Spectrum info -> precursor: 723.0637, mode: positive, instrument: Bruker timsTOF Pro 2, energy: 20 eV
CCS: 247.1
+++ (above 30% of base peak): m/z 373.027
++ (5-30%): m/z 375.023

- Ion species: [2M+Na]+
- Based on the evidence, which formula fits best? C13H13F3N2O2S2
- Sum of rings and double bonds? 7
